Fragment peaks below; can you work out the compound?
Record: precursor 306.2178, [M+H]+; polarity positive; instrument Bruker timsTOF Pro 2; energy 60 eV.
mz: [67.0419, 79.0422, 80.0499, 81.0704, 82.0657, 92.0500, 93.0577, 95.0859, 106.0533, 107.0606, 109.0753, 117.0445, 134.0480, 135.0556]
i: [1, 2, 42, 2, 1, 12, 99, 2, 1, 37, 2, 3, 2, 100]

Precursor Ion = C17H28N3O2+
Formula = C17H27N3O2
Rdbe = 6
Groups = urea, pyridine
Smiles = c1cnccc1CNC(=O)NCC1CCCOC1C(C)(C)C
